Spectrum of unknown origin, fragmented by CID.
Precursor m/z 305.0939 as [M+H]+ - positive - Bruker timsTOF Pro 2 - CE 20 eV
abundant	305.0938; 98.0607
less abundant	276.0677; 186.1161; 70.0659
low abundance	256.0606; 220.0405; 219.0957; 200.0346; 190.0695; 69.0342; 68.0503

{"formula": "C13H15F3N2OS", "smiles": "Cc1ccc(NC(=O)C2CCNC2)c(SC(F)(F)F)c1"}
